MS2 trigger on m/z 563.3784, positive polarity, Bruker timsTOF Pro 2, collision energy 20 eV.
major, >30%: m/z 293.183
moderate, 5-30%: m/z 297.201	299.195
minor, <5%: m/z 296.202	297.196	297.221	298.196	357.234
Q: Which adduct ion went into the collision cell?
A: [2M+Na]+
Q: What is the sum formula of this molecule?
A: C14H26N2O3
